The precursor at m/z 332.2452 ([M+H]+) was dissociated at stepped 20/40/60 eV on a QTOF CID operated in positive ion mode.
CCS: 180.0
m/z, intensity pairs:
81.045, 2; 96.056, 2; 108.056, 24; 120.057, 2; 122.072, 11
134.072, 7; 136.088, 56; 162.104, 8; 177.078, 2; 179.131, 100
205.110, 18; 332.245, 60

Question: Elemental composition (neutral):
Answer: C18H29N5O
Question: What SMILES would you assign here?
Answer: C1CC(CC)CCC1NC(=O)N1CCCN(c2cccnn2)CC1
Question: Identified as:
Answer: N-(4-ethylcyclohexyl)-4-(pyridazin-3-yl)-1,4-diazepane-1-carboxamide
